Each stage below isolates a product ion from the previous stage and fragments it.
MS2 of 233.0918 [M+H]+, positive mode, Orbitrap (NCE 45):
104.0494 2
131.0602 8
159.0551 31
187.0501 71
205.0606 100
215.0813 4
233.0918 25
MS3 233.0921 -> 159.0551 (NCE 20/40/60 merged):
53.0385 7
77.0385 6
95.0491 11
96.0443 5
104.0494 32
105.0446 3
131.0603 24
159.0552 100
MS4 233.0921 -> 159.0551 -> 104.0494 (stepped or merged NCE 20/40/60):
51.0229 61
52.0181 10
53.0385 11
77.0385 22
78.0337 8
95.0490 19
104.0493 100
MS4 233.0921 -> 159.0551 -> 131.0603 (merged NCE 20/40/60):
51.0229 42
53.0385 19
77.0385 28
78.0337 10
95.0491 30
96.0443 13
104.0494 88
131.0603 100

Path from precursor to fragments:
C12H13N2O3+ -(C3H6O2)-> C9H7N2O+ -(C2HNO)-> C7H6N+
C12H13N2O3+ -(C3H6O2)-> C9H7N2O+ -(CO)-> C8H7N2+
FORMULA	C12H12N2O3
CLASS	Diazanaphthalenes / Naphthyridines
NP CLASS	Alkaloids > Nicotinic acid alkaloids > Pyridine alkaloids
SMILES	CCn1cc(C(=O)O)c(=O)c2ccc(C)nc21
NAME	nalidixic acid
REPORTED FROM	Phaseolus vulgaris
